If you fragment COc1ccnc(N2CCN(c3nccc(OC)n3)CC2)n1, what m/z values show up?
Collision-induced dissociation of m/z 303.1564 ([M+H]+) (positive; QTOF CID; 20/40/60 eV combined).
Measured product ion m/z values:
strong (>30%): 152.0829 303.1570
medium (5-30%): 83.0618 95.0616 109.0407 178.0986
weak (<5%): 93.0458 96.0454 109.0645 111.0565 124.0878 136.0517 137.0600
CCS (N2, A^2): 172.6
